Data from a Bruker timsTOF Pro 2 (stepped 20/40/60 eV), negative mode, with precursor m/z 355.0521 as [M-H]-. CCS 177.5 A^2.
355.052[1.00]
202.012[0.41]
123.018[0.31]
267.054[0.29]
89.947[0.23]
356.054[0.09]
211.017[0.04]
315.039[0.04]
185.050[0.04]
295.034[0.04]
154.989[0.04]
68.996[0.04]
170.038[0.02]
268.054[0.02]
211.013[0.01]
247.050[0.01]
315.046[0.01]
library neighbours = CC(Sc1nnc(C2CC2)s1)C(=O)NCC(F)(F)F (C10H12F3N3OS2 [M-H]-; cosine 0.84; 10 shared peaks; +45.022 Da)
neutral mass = 356.0589
formula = C11H15F3N4O2S2
smiles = CC(Sc1nnc(N2CCOCC2)s1)C(=O)NCC(F)(F)F
name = 2-{[5-(morpholin-4-yl)-1,3,4-thiadiazol-2-yl]sulfanyl}-N-(2,2,2-trifluoroethyl)propanamide
